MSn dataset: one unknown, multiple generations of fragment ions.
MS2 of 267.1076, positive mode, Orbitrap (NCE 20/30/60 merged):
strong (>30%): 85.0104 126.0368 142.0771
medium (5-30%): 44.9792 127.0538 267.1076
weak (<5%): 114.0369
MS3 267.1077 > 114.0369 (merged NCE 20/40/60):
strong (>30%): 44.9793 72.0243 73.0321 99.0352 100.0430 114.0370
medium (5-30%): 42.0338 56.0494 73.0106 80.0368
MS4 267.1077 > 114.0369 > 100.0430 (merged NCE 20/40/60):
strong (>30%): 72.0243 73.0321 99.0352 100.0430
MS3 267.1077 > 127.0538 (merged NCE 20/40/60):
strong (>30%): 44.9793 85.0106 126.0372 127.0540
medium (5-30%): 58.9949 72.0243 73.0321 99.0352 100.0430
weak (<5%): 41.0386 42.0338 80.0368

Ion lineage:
C12H16FN4S+ -(C7H8FN3)-> C5H8NS+
Q: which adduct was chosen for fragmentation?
[M+H]+
Assigned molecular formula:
C12H15FN4S
Write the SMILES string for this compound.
CCc1ncnc(NCc2sc(C)nc2C)c1F
